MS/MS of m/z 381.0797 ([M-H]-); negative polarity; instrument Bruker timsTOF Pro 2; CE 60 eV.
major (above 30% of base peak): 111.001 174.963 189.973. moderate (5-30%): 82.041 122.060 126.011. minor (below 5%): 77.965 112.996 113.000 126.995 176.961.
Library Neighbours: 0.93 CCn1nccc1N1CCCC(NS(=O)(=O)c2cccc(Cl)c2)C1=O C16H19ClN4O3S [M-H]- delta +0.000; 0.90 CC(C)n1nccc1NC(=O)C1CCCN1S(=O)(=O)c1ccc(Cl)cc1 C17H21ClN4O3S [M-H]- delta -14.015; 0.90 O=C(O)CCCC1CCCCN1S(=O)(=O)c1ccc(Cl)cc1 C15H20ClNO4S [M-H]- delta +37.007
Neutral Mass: 382.0866
Formula: C16H19ClN4O3S
Smiles: CCn1nccc1N1CCCC(NS(=O)(=O)c2ccc(Cl)cc2)C1=O
